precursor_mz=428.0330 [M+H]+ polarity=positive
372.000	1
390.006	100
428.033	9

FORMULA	C16H13BrF3N5O
SMILES	N#CCNC(=O)c1nn2c(c1Br)NC(c1ccccc1)CC2C(F)(F)F
INSTRUMENT	Orbitrap ID-X
COLLISION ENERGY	NCE 20%
